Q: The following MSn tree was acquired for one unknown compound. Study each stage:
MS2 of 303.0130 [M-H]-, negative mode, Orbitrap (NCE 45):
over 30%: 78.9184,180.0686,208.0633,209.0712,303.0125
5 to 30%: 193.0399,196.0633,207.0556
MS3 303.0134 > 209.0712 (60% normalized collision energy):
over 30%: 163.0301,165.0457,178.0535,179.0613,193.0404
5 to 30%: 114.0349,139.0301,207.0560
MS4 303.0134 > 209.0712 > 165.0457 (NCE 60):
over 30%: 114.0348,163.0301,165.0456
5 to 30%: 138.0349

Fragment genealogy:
C14H12BrN2O- -(CH3Br)-> C13H9N2O- -(C2H4O)-> C11H5N2-
What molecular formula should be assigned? C14H13BrN2O. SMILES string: CC(C)(C)c1cc(C=C(C#N)C#N)cc(Br)c1O.
